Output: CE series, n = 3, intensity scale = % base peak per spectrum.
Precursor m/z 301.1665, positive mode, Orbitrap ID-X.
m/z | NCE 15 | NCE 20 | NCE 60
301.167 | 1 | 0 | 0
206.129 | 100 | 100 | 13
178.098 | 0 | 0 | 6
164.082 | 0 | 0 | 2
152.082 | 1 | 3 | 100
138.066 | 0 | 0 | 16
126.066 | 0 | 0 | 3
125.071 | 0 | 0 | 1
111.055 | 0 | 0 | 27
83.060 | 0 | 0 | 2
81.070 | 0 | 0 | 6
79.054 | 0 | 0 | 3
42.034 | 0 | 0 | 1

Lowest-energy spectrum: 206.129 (C11H16N3O+) on top. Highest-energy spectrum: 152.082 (C7H10N3O+) on top.
{"adduct": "[M+H]+", "fragments": "206.129 C11H16N3O+; 152.082 C7H10N3O+; 138.066 C6H8N3O+; 111.055 C5H7N2O+", "formula": "C16H20N4O2", "smiles": "Cn1ccnc(N2CCCC(COc3ccncc3)C2)c1=O"}
